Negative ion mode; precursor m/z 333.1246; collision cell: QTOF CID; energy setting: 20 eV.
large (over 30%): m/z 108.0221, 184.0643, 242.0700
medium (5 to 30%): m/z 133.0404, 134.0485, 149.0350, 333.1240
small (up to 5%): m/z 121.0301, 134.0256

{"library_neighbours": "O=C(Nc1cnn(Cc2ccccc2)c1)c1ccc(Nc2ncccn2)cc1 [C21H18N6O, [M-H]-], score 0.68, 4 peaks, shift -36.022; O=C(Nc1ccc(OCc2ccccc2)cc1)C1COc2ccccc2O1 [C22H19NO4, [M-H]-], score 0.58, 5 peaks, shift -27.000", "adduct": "[M-H]-", "neutral_mass": "334.1317", "candidate_formulas": "C20H18N2O3 (+0.4 ppm), C17H25ClF2S (-4.4 ppm), C11H25F2N2O3PS (+8.1 ppm); 65 CHNOPSFCl formulas within 10 ppm", "formula": "C20H18N2O3", "fragments": "242.0700 C13H10N2O3-, 149.0350 C7H5N2O2-, 134.0485 C7H6N2O-, 133.0404 C7H5N2O-, 108.0221 C6H4O2-", "name": "2-[4-(benzyloxy)phenoxy]-N-(pyridin-3-yl)acetamide", "smiles": "O=C(COc1ccc(OCc2ccccc2)cc1)Nc1cccnc1"}
